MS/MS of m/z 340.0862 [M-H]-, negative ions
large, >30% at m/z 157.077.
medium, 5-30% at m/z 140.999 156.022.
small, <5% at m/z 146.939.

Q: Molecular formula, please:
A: C18H16ClN3O2
Q: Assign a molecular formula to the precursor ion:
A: C18H15ClN3O2-
Q: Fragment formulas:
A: 157.077 C10H9N2-; 156.022 C7H7ClNO-
Q: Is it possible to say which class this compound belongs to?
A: Organoheterocyclic compounds / Quinolines and derivatives
Q: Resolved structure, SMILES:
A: COc1ccc(Cl)cc1NC(=O)Nc1cc(C)nc2ccccc12
Q: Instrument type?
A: Orbitrap ID-X
Q: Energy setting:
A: NCE 20%
